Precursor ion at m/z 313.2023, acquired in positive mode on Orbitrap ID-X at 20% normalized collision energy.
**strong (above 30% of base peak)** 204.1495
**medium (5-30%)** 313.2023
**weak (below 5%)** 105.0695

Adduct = [M+H]+
Formula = C18H24N4O
Precursor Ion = C18H25N4O+
Smiles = Cc1cc(N2CCC(COc3ccncc3C)CC2)nc(C)n1
